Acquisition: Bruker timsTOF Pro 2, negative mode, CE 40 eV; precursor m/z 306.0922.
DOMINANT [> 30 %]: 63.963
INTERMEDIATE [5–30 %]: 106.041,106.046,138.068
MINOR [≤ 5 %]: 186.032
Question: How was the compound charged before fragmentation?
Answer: [M-H]-
Question: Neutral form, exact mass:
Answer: 307.0991
Question: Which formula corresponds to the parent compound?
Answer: C14H17N3O3S
Question: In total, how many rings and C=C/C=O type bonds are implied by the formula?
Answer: 8
Question: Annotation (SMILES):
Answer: COc1ccccc1CS(=O)(=O)Cc1nc(C2CC2)n[nH]1
